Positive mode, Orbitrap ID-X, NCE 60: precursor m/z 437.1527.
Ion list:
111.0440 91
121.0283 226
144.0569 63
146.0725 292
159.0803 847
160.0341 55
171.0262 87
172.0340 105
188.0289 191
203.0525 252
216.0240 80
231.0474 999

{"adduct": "[M+H]+", "neutral_mass": "436.1457", "precursor_ion": "C24H25N2O4S+", "fragments": "231.0474 C13H11O2S+; 203.0525 C12H11OS+; 159.0803 C11H11O+; 146.0725 C10H10O+; 121.0283 C7H5O2+", "formula": "C24H24N2O4S", "groups": "amide; phenol; methoxy; benzene ring; piperazine; thiophene", "smiles": "COc1ccc(-c2cc(C(=O)N3CCN(C(=O)c4cccc(O)c4)CC3)sc2C)cc1"}
